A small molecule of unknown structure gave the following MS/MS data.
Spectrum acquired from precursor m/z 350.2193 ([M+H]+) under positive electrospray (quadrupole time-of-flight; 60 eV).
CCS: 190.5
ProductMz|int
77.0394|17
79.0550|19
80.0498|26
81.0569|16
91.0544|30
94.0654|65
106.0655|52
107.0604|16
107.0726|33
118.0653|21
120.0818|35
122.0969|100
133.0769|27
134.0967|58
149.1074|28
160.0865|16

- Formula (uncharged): C17H27N5O3
- SMILES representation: COCc1n[nH]c(C2CN(CC(=O)N3CCOCC3)CC2C2CC2)n1
